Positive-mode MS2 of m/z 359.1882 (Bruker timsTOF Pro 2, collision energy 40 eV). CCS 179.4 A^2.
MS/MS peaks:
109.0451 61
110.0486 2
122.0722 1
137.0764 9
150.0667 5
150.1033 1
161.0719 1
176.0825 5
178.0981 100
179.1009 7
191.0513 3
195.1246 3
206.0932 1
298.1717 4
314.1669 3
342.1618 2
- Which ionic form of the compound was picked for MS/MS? [M+H]+
- Exact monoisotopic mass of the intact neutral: 358.1805
- Elemental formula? C19H23FN4O2
- What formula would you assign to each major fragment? 298.1717 C18H21FN3+; 178.0981 C9H12N3O+; 150.0667 C7H8N3O+; 137.0764 C9H10F+; 109.0451 C7H6F+
- Any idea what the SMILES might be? CC(Cc1ccccc1F)C(=O)N1CCC(c2nc(C(N)=O)c[nH]2)CC1
